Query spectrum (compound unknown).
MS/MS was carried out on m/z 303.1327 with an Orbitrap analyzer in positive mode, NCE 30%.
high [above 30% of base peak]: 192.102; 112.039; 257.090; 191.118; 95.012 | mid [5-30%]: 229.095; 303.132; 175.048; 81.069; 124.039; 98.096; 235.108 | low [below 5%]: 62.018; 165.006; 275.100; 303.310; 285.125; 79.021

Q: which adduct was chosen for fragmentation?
[M+H]+
Determine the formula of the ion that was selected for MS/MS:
C16H19N2O4+
Annotate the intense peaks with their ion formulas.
235.108 C12H15N2O3+; 192.102 C11H14NO2+; 191.118 C11H15N2O+; 124.039 C6H6NO2+; 112.039 C5H6NO2+; 98.096 C6H12N+; 95.012 C5H3O2+; 81.069 C6H9+
How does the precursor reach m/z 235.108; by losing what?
C4H4O
What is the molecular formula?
C16H18N2O4
Anyone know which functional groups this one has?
amide, furan
Inferred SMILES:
O=C(NC1CCCCC1NC(=O)c1ccco1)c1ccco1
